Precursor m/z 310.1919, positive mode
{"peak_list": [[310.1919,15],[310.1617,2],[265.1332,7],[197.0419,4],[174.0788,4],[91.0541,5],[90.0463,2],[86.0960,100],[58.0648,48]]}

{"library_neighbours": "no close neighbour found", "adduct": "[M+H]+", "formula": "C19H23N3O", "class": "Indazoles", "smiles": "CN(C)CCCOc1nn(Cc2ccccc2)c2ccccc12", "name": "Benzydamine", "instrument": "Orbitrap ID-X, MSn scans merged into one pseudo-MS2", "collision_energy": "NCE 20/30/40/60 merged"}
